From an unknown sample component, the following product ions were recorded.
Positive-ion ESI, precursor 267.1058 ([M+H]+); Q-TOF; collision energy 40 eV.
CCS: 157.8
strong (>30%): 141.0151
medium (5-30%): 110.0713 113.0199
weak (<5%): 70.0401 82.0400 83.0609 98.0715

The [M+H]+ assignment implies a neutral mass of 267.1058 - 1.0073 = 266.0985 Da.
Formula: C12H12F2N4O, +2.3 ppm, RDBE 8 (one of 19 candidates at 10 ppm).
Annotated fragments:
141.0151 C7H3F2O+, loss of C5H10N4
113.0199 C6H3F2+, loss of C6H10N4O
110.0713 C5H8N3+, loss of C7H5F2NO
82.0400 C3H4N3+, loss of C9H9F2NO
Give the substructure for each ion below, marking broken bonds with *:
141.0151 *C(=O)c1cc(F)ccc1F
113.0199 *c1cc(F)ccc1F
110.0713 *Cc1nncn1CC
Assigned: N-[(4-ethyl-4H-1,2,4-triazol-3-yl)methyl]-2,5-difluorobenzamide / C12H12F2N4O / CCn1cnnc1CNC(=O)c1cc(F)ccc1F
